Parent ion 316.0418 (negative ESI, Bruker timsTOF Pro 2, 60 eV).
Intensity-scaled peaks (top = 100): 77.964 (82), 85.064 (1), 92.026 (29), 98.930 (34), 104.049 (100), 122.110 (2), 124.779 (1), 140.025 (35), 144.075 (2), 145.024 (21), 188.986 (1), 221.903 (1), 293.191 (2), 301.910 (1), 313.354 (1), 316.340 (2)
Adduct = [M-H]-
Formula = C13H16ClNO4S
Name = (2S)-1-(2-chloro-5-methylbenzenesulfonyl)-2-methylpyrrolidine-2-carboxylic acid
Smiles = Cc1ccc(Cl)c(S(=O)(=O)N2CCCC2(C)C(=O)O)c1
